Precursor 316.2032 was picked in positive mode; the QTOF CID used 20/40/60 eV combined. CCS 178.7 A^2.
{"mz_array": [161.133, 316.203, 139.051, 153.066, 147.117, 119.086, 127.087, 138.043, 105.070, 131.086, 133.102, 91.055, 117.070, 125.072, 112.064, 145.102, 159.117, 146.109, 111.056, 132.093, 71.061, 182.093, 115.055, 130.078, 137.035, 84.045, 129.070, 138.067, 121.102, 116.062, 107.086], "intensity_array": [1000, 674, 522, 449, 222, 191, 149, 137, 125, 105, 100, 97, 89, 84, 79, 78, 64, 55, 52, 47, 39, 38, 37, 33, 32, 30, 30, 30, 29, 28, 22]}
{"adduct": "[M+H]+", "formula": "C18H25N3O2", "name": "5-methoxy-1,3-dimethyl-N-[2-(2,4,6-trimethylphenyl)ethyl]-1H-pyrazole-4-carboxamide", "smiles": "COc1c(C(=O)NCCc2c(C)cc(C)cc2C)c(C)nn1C"}
